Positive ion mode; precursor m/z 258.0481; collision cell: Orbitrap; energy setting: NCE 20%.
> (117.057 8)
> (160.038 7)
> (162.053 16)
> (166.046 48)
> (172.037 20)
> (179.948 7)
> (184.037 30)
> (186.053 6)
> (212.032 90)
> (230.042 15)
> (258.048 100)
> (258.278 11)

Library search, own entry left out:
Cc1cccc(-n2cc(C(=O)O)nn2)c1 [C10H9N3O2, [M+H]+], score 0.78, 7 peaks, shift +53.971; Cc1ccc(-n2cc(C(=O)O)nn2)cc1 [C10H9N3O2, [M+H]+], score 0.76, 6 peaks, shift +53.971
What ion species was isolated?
[M+H]+
Which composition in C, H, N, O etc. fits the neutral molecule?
C10H6F3N3O2
Calculated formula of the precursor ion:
C10H7F3N3O2+
SMILES:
O=C(O)c1cn(-c2cccc(C(F)(F)F)c2)nn1
